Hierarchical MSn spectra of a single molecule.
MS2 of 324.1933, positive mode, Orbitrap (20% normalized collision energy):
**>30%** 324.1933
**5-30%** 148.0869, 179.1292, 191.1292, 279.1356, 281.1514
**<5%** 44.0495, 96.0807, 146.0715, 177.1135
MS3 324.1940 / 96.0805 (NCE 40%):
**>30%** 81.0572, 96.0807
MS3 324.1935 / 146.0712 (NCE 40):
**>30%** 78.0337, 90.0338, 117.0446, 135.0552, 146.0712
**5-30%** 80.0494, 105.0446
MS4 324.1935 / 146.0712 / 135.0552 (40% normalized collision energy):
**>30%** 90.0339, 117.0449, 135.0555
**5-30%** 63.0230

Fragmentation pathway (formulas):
C17H22N7+, minus C11H12N6 gives C6H10N+
C17H22N7+, minus C9H14N4 gives C8H8N3+
Q: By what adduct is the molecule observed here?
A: [M+H]+
Q: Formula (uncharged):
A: C17H21N7
Q: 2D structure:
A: C1N(c2ccc(C#N)c(C)n2)CC12CN(C)CC2c1n[nH]c(C)n1
